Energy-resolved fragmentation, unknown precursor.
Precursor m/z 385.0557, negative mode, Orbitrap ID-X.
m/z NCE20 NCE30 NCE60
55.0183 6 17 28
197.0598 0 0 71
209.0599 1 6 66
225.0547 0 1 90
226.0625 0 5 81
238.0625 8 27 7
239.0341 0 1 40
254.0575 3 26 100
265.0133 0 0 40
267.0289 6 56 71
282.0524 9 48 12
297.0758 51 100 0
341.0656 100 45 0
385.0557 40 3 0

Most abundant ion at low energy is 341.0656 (C18H13O7-); at high energy it is 254.0575 (C15H10O4-).
- Precursor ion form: [M-H]-
- Based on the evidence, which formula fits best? C19H14O9
- Compound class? Organic oxygen compounds > Organooxygen compounds
- Natural-product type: Polyketides; Aromatic polyketides; Depsidones
- Substance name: Stictic acid
- Connectivity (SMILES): COc1cc(C)c2c(c1C=O)Oc1c(c(C)c(O)c3c1C(O)OC3=O)OC2=O
